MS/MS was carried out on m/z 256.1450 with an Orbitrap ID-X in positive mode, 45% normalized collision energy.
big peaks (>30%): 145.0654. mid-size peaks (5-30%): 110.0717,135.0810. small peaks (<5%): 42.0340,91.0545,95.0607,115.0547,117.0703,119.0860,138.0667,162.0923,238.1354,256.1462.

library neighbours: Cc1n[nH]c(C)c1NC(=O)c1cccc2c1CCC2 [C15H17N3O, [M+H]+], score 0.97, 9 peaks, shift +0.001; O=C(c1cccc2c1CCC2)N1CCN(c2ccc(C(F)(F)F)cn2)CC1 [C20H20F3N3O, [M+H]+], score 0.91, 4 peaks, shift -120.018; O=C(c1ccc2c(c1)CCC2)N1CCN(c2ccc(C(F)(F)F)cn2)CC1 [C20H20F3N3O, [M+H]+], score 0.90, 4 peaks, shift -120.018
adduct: [M+H]+
candidate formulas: C7H19ClFN7 (+1.1 ppm), C15H17N3O (+2.2 ppm), C12H18FN3O2 (-2.3 ppm), C7H21N5O3S (+4.8 ppm), C14H22ClNO (-5.0 ppm); 6 CHNOPSFCl formulas within 5 ppm
formula: C15H17N3O
fragments: 145.0654 C10H9O+; 115.0547 C9H7+; 110.0717 C5H8N3+; 95.0607 C5H7N2+; 91.0545 C7H7+
diagnostic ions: 91.0545 = benzyl/tropylium
rdbe: 9
name: N-(3,5-dimethyl-1H-pyrazol-4-yl)-2,3-dihydro-1H-indene-5-carboxamide
smiles: Cc1n[nH]c(C)c1NC(=O)c1ccc2c(c1)CCC2
